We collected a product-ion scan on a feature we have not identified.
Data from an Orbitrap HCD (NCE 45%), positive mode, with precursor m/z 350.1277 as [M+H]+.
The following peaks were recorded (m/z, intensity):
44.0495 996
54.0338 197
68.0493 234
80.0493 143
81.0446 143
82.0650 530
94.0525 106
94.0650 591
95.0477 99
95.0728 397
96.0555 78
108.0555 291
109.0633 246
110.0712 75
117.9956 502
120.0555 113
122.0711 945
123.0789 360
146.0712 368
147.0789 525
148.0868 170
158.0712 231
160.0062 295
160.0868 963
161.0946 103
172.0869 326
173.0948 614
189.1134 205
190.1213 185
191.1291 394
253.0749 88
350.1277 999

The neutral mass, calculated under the [M+H]+ assumption, is 350.1277 - 1.0073 = 349.1204 Da.
Got 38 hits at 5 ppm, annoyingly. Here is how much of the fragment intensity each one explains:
C15H19N5O3S -1.3 ppm, 100%
C12H17F2N5O5 +1.9 ppm, 90%
C13H13F2N9O -2.0 ppm, 95%
C15H17ClFN7 -3.9 ppm, 92%
C12H20FN5O4S -4.5 ppm, 95%
The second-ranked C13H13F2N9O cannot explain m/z 117.9956, whereas C15H19N5O3S assigns it as C3H4NO2S+.
Scoring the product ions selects C15H19N5O3S (mass error -1.3 ppm, RDBE 9).
Main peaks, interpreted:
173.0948 C10H11N3+, loss of C5H9N2O3S
160.0868 C9H10N3+, loss of C6H10N2O3S
122.0711 C6H8N3+, loss of C9H12N2O3S
94.0650 C6H8N+, loss of C9H12N4O3S
44.0495 C2H6N+, loss of C13H14N4O3S
Pieces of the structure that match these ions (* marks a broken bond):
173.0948 *CC1CN(c2cnccn2)CC1C*
122.0711 *CN(C*)c1cnccn1
Output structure Cc1noc(C)c1S(=O)(=O)N1CC2CN(c3cnccn3)CC2C1, formula C15H19N5O3S.
